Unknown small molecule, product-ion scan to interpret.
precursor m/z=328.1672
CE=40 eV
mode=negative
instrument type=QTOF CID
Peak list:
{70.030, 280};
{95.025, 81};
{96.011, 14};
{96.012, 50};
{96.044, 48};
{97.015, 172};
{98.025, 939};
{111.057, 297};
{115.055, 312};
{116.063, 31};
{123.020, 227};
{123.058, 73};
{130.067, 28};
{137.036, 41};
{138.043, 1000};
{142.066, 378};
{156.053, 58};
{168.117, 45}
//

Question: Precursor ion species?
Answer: [M-H]-
Question: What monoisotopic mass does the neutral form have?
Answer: 329.1739
Question: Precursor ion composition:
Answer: C18H22N3O3-
Question: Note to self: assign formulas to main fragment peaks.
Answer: 142.066 C10H8N-, 138.043 C6H6N2O2-, 115.055 C9H7-, 111.057 C5H7N2O-, 98.025 C4H4NO2-
Question: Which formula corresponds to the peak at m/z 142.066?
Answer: C10H8N-
Question: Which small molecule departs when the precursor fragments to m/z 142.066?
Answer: C8H14N2O3
Question: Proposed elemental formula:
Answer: C18H23N3O3
Question: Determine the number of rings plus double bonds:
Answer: 9
Question: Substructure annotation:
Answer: alcohol; urea; benzene ring
Question: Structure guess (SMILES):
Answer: Cc1noc(C)c1NC(=O)N(CCCO)C1CCc2ccccc21
